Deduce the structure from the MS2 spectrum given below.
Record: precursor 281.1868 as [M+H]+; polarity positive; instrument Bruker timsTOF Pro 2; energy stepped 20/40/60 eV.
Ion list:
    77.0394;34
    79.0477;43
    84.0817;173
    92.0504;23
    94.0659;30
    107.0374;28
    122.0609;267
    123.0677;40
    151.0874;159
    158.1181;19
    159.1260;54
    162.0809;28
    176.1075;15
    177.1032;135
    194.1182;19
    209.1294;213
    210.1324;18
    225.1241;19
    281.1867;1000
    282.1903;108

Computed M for [M+H]+: 281.1868 - 1.0073 = 280.1795
Q: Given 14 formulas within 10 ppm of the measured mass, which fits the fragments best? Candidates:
C15H24N2O3 +3.0 ppm, 88%
C9H25N6O2P +6.6 ppm, 49%
C8H21FN8O2 +8.5 ppm, 49%
Formula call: C15H24N2O3 | +3.0 ppm | RDBE 5
MS2 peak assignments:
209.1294 C11H17N2O2+, loss of C4H8O
177.1032 C10H13N2O+, loss of C5H12O2
151.0874 C8H11N2O+, loss of C7H14O2
122.0609 C7H8NO+, loss of C8H17NO2
84.0817 C5H10N+, loss of C10H15NO3
Substructures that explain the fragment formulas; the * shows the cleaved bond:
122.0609 *Cc1cccc(OC)n1
Correct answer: O(C)c1cccc(CN2CC(COC)OC(C)(C)C2)n1 with formula C15H24N2O3
